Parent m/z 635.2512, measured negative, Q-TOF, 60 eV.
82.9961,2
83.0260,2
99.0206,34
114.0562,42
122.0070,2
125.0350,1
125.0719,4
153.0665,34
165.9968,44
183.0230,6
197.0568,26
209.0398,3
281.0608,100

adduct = [2M-H]-
formula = C13H17F3N4O2
precursor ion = C26H33F6N8O4-
smiles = Cc1nccc(NC(=O)N2CCCC(O)(C(F)(F)F)CC2)n1
